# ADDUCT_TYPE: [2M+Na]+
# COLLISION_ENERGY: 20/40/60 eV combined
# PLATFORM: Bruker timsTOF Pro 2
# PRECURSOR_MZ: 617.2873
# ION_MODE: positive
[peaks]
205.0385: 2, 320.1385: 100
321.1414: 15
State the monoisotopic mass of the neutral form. 297.1489. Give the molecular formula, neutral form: C14H20FN3O3. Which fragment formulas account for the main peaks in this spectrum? 320.1385 C14H20FN3NaO3+. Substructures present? methoxy, urea, pyridine, aryl fluoride. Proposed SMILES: COc1ccnc(CNC(=O)N2CCCOC(C)C2)c1F. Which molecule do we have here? N-[(3-fluoro-4-methoxypyridin-2-yl)methyl]-2-methyl-1,4-oxazepane-4-carboxamide.
